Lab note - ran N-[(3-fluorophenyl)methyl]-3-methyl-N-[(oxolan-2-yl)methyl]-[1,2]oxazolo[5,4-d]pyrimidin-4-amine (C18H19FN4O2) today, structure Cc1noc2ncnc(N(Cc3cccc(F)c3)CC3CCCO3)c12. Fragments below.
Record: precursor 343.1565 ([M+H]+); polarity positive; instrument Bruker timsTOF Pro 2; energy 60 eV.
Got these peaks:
Product m/z	RelativeIntensity	assignment
83.030	0.19
109.046	1.00	C7H6F+
124.056	0.02	C7H7FN+
136.053	0.04
148.052	0.08
149.050	0.04
163.063	0.06
177.078	0.06
